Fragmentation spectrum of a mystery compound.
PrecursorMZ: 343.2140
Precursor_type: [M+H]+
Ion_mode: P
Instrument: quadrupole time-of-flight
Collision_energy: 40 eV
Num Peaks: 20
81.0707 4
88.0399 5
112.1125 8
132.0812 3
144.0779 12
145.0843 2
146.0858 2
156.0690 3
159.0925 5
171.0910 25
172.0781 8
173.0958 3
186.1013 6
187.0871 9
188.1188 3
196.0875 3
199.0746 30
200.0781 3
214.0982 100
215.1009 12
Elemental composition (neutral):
C19H26N4O2
Any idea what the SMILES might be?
C(=O)(Nc1cnn(-c2ccc(C)cc2C)c1)N(C)CC1(O)CCCC1
Assigned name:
1-[1-(2,4-dimethylphenyl)-1H-pyrazol-4-yl]-3-[(1-hydroxycyclopentyl)methyl]-3-methylurea
